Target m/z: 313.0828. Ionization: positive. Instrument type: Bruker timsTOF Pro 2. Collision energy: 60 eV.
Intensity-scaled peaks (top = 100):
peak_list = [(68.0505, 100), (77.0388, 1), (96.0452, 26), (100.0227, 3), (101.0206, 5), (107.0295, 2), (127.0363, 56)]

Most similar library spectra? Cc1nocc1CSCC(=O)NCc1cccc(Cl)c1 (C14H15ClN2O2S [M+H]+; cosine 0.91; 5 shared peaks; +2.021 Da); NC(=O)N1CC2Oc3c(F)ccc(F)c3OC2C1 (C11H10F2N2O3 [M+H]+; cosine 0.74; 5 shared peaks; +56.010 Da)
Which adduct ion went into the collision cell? [M+H]+
Possible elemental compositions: C22H10F2 (+1.5 ppm), C9H17F4O5P (+1.8 ppm), C14H14F2N2O2S (+3.6 ppm); 72 CHNOPSFCl formulas within 10 ppm
Write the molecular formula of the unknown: C14H14F2N2O2S
Precursor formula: C14H15F2N2O2S+
Hydrogen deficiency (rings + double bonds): 8
Best-matching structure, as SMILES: Cc1nocc1CSCC(=O)NCc1cc(F)cc(F)c1
